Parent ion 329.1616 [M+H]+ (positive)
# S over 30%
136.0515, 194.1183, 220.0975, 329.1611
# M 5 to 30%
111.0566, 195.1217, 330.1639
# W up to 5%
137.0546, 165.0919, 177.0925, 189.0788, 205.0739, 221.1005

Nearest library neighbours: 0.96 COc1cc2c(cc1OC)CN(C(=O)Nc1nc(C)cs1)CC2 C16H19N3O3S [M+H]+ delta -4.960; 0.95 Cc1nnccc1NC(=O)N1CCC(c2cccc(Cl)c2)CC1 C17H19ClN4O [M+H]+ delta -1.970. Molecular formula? C17H20N4O3. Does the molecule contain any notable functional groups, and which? methoxy; urea; benzene ring; pyrimidine. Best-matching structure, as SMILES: COc1cc2c(cc1OC)CN(C(=O)Nc1ccnc(C)n1)CC2. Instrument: Bruker timsTOF Pro 2. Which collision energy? 20 eV. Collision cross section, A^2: 188.7.
